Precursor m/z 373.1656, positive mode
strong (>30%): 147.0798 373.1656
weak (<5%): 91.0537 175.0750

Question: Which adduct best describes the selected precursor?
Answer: [M+H]+
Question: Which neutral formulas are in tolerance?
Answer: C18H25FO7 (-0.3 ppm), C22H20N4O2 (-0.8 ppm), C11H25FN6O5S (-2.1 ppm), C19H26F2O3S (+3.4 ppm), C16H26Cl2N6 (-3.4 ppm); 42 CHNOPSFCl formulas within 5 ppm
Question: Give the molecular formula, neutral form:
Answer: C22H20N4O2
Question: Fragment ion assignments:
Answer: 147.0798 C10H11O+
Question: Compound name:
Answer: 5-[1-(4-methoxyphenyl)cyclopropyl]-3-[3-(1-methyl-1H-pyrazol-5-yl)phenyl]-1,2,4-oxadiazole
Question: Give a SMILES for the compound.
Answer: COc1ccc(C2(c3nc(-c4cccc(-c5ccnn5C)c4)no3)CC2)cc1
Question: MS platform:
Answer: Orbitrap ID-X
Question: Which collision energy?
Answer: NCE 20
